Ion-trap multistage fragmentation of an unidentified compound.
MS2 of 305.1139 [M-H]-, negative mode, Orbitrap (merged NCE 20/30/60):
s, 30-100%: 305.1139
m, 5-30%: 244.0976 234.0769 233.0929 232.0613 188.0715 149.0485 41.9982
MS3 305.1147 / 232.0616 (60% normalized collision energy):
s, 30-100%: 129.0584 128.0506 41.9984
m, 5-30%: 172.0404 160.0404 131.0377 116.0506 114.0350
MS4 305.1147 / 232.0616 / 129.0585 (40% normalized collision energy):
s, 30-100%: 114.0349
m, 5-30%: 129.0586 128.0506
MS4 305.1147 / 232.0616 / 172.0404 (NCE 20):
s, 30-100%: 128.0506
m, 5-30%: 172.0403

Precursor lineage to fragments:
C15H17N2O5-, minus C3H7NO gives C12H10NO4-, minus C3H3O4 gives C9H7N-
C15H17N2O5-, minus C3H7NO gives C12H10NO4-, minus C2H4O2 gives C10H6NO2-
FORMULA	C15H18N2O5
SMILES	COC(=O)c1ccc2c(c1)CCC(NC(=O)C(C)O)C(=O)N2
